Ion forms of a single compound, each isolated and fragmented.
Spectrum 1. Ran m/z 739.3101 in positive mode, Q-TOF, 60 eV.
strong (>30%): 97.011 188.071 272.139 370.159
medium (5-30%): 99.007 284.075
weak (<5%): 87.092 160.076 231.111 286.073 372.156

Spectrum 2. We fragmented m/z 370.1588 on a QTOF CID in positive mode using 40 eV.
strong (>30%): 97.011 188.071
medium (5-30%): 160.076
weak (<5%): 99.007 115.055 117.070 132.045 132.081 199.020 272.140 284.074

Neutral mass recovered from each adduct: 369.1514 from 739.3101 as [2M+H]+; 369.1515 from 370.1588 as [M+H]+.
{"formula": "C20H23N3O2S", "fragments": "from the [M+H]+ precursor, 188.071 C11H10NO2+; 160.076 C10H10NO+; 97.011 C5H5S+", "smiles": "O=C(c1cccc(N2CCCC2=O)c1)N1CCN(Cc2ccsc2)CC1"}
